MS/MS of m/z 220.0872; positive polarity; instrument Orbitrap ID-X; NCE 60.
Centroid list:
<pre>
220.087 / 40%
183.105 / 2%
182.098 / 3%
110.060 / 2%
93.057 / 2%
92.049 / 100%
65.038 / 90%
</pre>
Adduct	[M+Na]+
Neutral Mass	197.0987
Precursor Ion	C9H15N3NaS+
Fragments	92.049 C6H6N+; 65.038 C5H5+
Formula	C9H15N3S
Rdbe	4
Groups	tertiary amine, thioether, alkyne
Smiles	C#CC(C)(C)N1CN=C(SC)NC1
